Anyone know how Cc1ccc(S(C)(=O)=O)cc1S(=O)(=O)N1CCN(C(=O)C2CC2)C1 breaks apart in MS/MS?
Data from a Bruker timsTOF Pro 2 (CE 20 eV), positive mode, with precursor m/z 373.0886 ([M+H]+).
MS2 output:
MZ, Int. [%], Annotation
69.035, 6, C4H5O+
112.077, 13, C6H10NO+
305.063, 100, C11H17N2O4S2+
373.089, 27, C15H21N2O5S2+
Ion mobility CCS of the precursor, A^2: 173.2
